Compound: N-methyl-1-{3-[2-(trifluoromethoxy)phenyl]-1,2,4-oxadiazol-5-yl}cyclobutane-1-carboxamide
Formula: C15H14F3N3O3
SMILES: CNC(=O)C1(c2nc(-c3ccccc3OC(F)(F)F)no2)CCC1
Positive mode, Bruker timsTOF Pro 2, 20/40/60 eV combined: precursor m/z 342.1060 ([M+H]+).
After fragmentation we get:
84.0810:9[C5H10N+] 112.0762:100[C6H10NO+] 135.0360:2 140.0710:25 169.0764:3[C11H9N2+] 229.0226:3[C9H4F3N2O2+] 283.0700:6[C13H10F3N2O2+] 324.0965:4[C15H13F3N3O2+] 342.1070:24[C15H15F3N3O3+]
Collision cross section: 169.5
